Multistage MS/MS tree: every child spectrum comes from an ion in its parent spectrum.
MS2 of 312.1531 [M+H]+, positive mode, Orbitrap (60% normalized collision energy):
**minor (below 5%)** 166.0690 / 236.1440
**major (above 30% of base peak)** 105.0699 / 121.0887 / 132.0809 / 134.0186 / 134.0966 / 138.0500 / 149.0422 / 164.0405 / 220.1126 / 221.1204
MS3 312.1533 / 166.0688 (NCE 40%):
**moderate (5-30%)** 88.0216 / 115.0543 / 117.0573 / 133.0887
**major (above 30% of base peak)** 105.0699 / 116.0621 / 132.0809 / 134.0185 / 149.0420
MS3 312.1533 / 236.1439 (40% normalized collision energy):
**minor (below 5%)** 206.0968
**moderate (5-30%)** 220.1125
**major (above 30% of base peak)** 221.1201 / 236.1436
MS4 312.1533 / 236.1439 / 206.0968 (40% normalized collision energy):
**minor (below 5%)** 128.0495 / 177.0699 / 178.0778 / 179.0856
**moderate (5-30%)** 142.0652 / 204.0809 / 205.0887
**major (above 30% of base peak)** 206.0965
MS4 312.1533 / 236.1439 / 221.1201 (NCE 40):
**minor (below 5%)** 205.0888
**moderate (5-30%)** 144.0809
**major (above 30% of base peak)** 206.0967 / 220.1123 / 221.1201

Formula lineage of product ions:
C18H22N3S+, minus C9H10N2 gives C9H12NS+
C18H22N3S+, minus CH4N2S gives C17H18N+, minus C2H6 gives C15H12N+
C18H22N3S+, minus CH4N2S gives C17H18N+, minus CH3 gives C16H15N+
1. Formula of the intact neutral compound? C18H21N3S
2. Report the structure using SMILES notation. c1ccccc1C1(CC)NC(=S)N(c2ccc(C)c(C)c2)N1
